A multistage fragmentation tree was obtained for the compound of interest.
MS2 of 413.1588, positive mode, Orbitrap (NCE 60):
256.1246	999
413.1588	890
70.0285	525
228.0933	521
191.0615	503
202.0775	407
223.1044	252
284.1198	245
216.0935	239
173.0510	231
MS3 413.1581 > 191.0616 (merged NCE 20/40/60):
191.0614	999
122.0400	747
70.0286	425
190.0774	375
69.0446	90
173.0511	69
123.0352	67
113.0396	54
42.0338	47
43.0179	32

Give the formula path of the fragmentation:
C22H20F3N4O+ -(C12H12F2N2)-> C10H8FN2O+
Adduct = [M+H]+
Formula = C22H19F3N4O
Smiles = C1CCN(c2ccnc(-c3ccc(F)cc3)n2)CC1C(=O)Nc1cc(F)cc(F)c1
